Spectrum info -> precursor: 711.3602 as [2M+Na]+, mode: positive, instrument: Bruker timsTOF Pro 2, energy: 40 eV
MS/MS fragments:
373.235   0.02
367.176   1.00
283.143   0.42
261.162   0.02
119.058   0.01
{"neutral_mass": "344.1848", "precursor_ion": "C36H48N8NaO6+", "formula": "C18H24N4O3", "rdbe": "9", "smiles": "Cc1noc(C2CN(C(=O)COc3c(C)cccc3C)CCN2C)n1", "name": "2-(2,6-dimethylphenoxy)-1-[4-methyl-3-(3-methyl-1,2,4-oxadiazol-5-yl)piperazin-1-yl]ethan-1-one"}
